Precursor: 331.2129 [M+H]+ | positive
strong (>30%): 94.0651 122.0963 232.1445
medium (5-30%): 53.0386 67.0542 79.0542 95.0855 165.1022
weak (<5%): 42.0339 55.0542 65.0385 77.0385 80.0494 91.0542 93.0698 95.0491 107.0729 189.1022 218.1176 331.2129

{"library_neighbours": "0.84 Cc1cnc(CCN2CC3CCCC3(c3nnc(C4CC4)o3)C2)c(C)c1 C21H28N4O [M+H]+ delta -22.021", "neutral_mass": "330.2056", "candidate_formulas": "C18H26N4O2 (+0.1 ppm), C15H30ClF3N2 (+2.0 ppm), C16H31N2O3P (-4.9 ppm); 13 CHNOPSFCl formulas within 5 ppm", "formula": "C18H26N4O2", "precursor_ion": "C18H27N4O2+", "fragments": "232.1445 C13H18N3O+, 165.1022 C9H13N2O+, 122.0963 C8H12N+, 95.0855 C7H11+, 94.0651 C6H8N+, 79.0542 C6H7+, 67.0542 C5H7+, 53.0386 C4H5+", "smiles": "O=C(CN1CC2CCCC2(c2nnc(C3CC3)o2)C1)NCC1CC1", "instrument": "Orbitrap ID-X, MSn scans merged into one pseudo-MS2", "collision_energy": "NCE 20/30/40/45/60 merged"}
